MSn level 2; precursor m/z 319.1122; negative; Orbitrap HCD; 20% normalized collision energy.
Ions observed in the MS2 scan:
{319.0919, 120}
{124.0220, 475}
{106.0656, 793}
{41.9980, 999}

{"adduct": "[M-H]-", "formula": "C16H20N2O3S", "fragments": "124.0220 C6H6NS-, 106.0656 C7H8N-, 41.9980 CNO-", "smiles": "Cc1ccccc1NC(=O)NCC(OCCO)c1cccs1"}
